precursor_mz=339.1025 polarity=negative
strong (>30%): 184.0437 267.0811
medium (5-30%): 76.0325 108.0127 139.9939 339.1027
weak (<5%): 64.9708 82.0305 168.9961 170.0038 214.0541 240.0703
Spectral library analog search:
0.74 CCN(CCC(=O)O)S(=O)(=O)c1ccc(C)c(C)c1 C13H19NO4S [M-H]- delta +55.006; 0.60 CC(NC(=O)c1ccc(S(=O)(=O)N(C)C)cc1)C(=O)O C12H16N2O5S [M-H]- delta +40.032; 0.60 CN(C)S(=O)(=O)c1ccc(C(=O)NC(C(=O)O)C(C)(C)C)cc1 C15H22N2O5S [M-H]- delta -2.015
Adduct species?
[M-H]-
Molecular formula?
C15H20N2O5S
What's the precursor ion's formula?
C15H19N2O5S-
Library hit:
3-{N-cyclopropyl-1-[4-(dimethylsulfamoyl)phenyl]formamido}propanoic acid
Top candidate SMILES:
CN(C)S(=O)(=O)c1ccc(C(=O)N(CCC(=O)O)C2CC2)cc1
Instrument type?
Bruker timsTOF Pro 2
CE:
stepped 20/40/60 eV
Collision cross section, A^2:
175.3
